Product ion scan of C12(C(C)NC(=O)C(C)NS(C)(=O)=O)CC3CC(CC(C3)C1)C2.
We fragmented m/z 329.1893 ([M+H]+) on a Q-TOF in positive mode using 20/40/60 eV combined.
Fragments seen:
large: [163.1489 [C12H19+] 329.1898 [C16H29N2O3S+] 167.0493]
medium: [81.0702 [C6H9+] 107.0862 [C8H11+] 93.0706 [C7H9+] 121.1020 [C9H13+] 79.0546 [C6H7+] 122.0279 [C3H8NO2S+] 135.1177 [C10H15+] 95.0861 [C7H11+] 91.0548 77.0389]
small: [67.0546 169.0458]
Collision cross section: 180.2
